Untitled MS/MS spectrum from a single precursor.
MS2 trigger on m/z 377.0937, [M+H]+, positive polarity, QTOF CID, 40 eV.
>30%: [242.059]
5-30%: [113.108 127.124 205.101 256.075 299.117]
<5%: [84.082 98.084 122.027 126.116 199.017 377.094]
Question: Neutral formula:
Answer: C15H21ClN2O5S
Question: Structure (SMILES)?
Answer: CC1CN(CCOc2ccc(C(=O)O)cc2Cl)CCN1S(C)(=O)=O
